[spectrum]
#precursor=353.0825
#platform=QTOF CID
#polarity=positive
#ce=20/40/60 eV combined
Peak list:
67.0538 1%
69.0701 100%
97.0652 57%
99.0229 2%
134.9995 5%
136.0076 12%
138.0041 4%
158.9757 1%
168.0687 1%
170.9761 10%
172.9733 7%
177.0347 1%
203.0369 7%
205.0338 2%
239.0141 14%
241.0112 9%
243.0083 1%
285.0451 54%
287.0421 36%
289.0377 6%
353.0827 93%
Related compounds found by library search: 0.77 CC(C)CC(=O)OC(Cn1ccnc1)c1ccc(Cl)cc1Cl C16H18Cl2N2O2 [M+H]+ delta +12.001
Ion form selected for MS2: [M+H]+
Formula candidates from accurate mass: C17H18Cl2N2O2 (+2.0 ppm), C15H23Cl2O3P (-2.7 ppm), C8H22ClN4O5PS (+4.3 ppm), C9H15F3N2O9 (+6.4 ppm); 136 CHNOPSFCl formulas within 10 ppm
So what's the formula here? C17H18Cl2N2O2
Peak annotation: 285.0451 C14H15Cl2O2+; 97.0652 C6H9O+; 69.0701 C5H9+
Which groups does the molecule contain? ester; benzene ring; imidazole; aryl chloride
Which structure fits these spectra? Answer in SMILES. O=C(OC(Cn1ccnc1)c1ccc(Cl)cc1Cl)C1CCCC1
